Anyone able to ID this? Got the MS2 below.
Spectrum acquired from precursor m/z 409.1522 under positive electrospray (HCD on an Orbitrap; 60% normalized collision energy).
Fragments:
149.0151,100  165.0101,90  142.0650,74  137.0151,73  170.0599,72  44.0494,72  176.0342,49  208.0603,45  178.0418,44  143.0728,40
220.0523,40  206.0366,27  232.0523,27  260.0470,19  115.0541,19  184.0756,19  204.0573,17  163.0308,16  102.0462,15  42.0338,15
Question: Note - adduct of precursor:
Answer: [M+H]+
Question: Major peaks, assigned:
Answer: 220.0523 C12H11ClNO+, 208.0603 C10H10NO4+, 206.0366 C11H9ClNO+, 178.0418 C10H9ClN+, 170.0599 C11H8NO+, 143.0728 C10H9N+, 142.0650 C10H8N+, 44.0494 C2H6N+
Question: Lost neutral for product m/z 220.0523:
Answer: C8H15NO4
Question: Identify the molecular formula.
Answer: C20H25ClN2O5
Question: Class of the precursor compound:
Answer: Organoheterocyclic compounds > Pyridines and derivatives > Hydropyridines
Question: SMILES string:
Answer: CCOC(=O)C1=C(COCCN)NC(C)=C(C(=O)OC)C1c1ccccc1Cl
Question: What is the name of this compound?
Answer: Levamlodipine
